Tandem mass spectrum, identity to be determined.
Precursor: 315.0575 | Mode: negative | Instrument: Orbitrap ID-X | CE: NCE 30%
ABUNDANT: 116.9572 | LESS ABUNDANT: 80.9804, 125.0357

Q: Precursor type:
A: [M-H]-
Q: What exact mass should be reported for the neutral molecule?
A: 316.0648
Q: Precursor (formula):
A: C13H16ClN2O3S-
Q: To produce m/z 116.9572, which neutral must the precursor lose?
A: C9H14N2O3
Q: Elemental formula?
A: C13H17ClN2O3S
Q: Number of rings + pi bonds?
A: 6
Q: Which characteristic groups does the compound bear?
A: amide; methoxy; carbamate; piperidine; thiophene; aryl chloride
Q: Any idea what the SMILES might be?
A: c1cc(C(=O)NCC2CCN(C(=O)OC)CC2)sc1Cl
